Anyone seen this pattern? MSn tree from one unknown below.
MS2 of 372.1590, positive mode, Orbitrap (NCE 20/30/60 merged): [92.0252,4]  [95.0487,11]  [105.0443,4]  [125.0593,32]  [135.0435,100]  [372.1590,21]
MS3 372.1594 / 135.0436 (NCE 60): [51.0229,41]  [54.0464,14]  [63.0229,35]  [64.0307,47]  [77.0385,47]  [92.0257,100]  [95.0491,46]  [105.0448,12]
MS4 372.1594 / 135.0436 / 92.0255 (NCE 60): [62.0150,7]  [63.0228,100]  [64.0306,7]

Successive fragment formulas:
C24H22NO3+, minus C16H15NO gives C8H7O2+, minus C2H3O gives C6H4O+
{"adduct": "[M+H-H2O]+", "formula": "C24H23NO4", "smiles": "CCC(Oc1cccc(NC(=O)c2cccc(OC)c2)c1)C(=O)c1ccccc1"}
